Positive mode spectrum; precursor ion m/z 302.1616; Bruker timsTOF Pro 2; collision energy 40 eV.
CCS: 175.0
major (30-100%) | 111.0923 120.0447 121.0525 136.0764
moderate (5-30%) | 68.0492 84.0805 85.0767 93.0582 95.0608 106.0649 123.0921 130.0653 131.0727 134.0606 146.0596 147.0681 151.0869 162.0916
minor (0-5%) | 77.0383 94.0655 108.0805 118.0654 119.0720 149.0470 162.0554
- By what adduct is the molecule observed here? [M+H]+
- Exact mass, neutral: 301.1539
- What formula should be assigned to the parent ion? C15H20N5O2+
- What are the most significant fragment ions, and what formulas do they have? 162.0916 C10H12NO+, 147.0681 C7H7N4+, 136.0764 C8H10NO+, 131.0727 C9H9N+, 130.0653 C9H8N+, 121.0525 C5H5N4+, 120.0447 C7H6NO+, 68.0492 C4H6N+
- State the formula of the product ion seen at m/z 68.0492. C4H6N+
- Loss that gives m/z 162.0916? C5H8N4O
- Which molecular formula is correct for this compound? C15H19N5O2
- Rings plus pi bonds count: 9
- Detected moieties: lactam, methoxy, primary amine, benzene ring
- Proposed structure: COc1ccccc1N1CCC(n2cc(CCN)nn2)C1=O
